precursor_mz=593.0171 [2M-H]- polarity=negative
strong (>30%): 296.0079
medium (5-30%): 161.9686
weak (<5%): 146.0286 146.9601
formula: C12H11NO4S2
name: 4-[(thiophene-2-sulfonamido)methyl]benzoic acid
smiles: O=C(O)c1ccc(CNS(=O)(=O)c2cccs2)cc1
instrument: Bruker timsTOF Pro 2
collision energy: 40 eV
ccs: 224.4
